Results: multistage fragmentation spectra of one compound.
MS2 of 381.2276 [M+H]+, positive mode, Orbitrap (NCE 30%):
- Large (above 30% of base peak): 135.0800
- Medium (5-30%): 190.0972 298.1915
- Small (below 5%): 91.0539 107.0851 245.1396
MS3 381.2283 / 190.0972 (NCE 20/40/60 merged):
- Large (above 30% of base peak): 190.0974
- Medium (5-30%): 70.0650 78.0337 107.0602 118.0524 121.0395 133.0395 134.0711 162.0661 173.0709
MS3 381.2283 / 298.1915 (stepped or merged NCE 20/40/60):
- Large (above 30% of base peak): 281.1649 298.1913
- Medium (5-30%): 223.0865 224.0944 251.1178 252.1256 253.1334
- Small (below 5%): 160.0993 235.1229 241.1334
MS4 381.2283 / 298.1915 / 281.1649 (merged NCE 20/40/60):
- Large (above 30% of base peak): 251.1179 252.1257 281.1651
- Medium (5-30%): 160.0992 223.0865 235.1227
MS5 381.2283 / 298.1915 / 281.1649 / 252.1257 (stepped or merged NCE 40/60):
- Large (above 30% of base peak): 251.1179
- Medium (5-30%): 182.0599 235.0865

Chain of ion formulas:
C22H29N4O2+, minus C12H17NO gives C10H12N3O+
C22H29N4O2+, minus C4H5NO gives C18H24N3O+, minus H3N gives C18H21N2O+, minus C2H5 gives C16H16N2O+
- Anyone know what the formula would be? C22H28N4O2
- Proposed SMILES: CCOc1ccccc1CNC1CCN(c2ccc(C(=O)NC3CC3)cn2)C1
- Exam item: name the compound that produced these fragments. N-CYCLOPROPYL-6-(3-{[(2-ETHOXYPHENYL)METHYL]AMINO}PYRROLIDIN-1-YL)PYRIDINE-3-CARBOXAMIDE
